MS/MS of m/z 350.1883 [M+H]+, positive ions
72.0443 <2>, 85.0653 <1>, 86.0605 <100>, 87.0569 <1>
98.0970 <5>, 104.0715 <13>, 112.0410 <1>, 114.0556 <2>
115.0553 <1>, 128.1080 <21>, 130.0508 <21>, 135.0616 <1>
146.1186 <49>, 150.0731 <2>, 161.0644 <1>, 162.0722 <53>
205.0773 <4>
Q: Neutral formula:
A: C18H24FN3O3
Q: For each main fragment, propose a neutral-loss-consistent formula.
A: 162.0722 C10H9FN+, 146.1186 C7H16NO2+, 86.0605 C4H8NO+
Q: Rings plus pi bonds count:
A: 8
Q: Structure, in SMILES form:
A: CC(O)CC1COCCN1C(=O)NCCc1c[nH]c2cc(F)ccc12
Q: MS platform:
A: Bruker timsTOF Pro 2
Q: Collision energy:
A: 40 eV
Q: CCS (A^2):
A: 176.3
